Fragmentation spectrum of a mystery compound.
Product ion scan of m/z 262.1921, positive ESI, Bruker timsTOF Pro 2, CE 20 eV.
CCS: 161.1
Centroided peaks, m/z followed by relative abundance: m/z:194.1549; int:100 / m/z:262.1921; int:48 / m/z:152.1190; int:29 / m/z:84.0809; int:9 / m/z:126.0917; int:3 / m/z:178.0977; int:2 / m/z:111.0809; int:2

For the [M+H]+ case the neutral comes to 262.1921 - 1.0073 = 261.1848 Da.
10 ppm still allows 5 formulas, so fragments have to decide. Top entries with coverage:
C15H23N3O +2.7 ppm, 100%
C13H28NO2P -3.6 ppm, 29%
C8H20FN9 +8.6 ppm, 28%
Going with C15H23N3O here - most fragments fit it, +2.7 ppm off, RDBE 6.
Proposed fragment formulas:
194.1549 C12H20NO+, loss of C3H4N2
152.1190 C8H14N3+, loss of C7H10O
84.0809 C5H10N+, loss of C10H14N2O
Parts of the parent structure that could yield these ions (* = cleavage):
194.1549 *CC1CCCN1C(=O)CC(C)C1CC1
152.1190 *N1CCCC1Cn1cccn1
84.0809 *CC1CCCN1*
Name: 3-cyclopropyl-1-{2-[(1H-pyrazol-1-yl)methyl]pyrrolidin-1-yl}butan-1-one; Formula: C15H23N3O; SMILES: CC(CC(=O)N1CCCC1Cn1cccn1)C1CC1
